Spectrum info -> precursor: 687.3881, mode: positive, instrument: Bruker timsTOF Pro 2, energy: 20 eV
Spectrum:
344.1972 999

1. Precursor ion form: [2M+H]+
2. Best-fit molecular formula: C19H25N3O3
3. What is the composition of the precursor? C38H51N6O6+
4. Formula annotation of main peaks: 344.1972 C19H26N3O3+
